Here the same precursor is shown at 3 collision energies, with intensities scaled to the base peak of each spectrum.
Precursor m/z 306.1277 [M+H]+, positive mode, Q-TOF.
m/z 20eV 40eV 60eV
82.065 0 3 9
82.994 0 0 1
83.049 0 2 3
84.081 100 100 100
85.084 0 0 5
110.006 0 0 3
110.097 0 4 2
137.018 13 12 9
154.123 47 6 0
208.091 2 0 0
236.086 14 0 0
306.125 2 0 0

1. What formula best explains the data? C15H19N3O2S
2. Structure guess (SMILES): N(Cc1nc(-c2ccsc2)no1)(CC1CCOC1)C1CC1
